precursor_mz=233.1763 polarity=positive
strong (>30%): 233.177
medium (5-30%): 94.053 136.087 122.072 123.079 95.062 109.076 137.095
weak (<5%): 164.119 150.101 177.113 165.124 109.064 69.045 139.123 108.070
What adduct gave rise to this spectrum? [M+H-CH3OH]+
Computed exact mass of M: 264.1950
Possible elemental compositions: C14H24N4O (+0.9 ppm), C11H25FN4O2 (-3.5 ppm), C12H29N2O2P (-5.4 ppm); 6 CHNOPSFCl formulas within 10 ppm
Formula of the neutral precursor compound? C14H24N4O
Proposed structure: CCC(CN1CCN(c2ccnc(C)n2)CC1)OC
MS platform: Bruker timsTOF Pro 2
Energy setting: stepped 20/40/60 eV
Collision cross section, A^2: 159.2
